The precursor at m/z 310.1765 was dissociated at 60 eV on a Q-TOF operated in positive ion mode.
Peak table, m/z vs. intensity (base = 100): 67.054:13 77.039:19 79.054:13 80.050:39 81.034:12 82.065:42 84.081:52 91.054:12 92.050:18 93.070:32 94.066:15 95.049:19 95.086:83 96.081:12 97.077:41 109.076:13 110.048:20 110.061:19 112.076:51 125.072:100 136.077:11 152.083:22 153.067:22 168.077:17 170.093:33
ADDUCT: [M+H]+
NEUTRAL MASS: 309.1689
PRECURSOR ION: C15H24N3O4+
FRAGMENTS: 170.093 C7H12N3O2+; 125.072 C6H9N2O+; 112.076 C6H10NO+; 97.077 C5H9N2+; 95.086 C7H11+; 84.081 C5H10N+; 82.065 C5H8N+; 80.050 C5H6N+
DIAGNOSTIC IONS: 84.081 = tetrahydropyridinium (piperidine type)
FORMULA: C15H23N3O4
RDBE: 6
GROUPS: amide; piperidine
SMILES: CCC1OCCCC1C(=O)N1CCC(c2n[nH]c(=O)o2)CC1
